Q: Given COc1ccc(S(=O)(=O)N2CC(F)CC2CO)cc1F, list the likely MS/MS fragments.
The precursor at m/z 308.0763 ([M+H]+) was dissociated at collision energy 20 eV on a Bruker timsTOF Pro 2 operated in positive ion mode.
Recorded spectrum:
Large, > 30 %: 189.0024 / 290.0661 / 102.0723
Medium, 5–30 %: 308.0758 / 182.0291 / 125.0408 / 141.0357 / 82.0653
